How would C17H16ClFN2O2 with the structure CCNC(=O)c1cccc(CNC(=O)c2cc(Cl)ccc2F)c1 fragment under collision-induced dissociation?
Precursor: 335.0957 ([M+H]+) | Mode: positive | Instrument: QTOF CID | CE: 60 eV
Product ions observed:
strong (>30%): 91.0544 [C7H7+] 119.0495 [C8H7O+]
medium (5-30%): 156.9855 [C7H3ClFO+] 128.9909 [C6H3ClF+] 65.0391
weak (<5%): 77.0389 [C6H5+] 106.0657 134.0603 [C8H8NO+] 152.0523 [C8H7FNO+] 89.0390 [C7H5+]
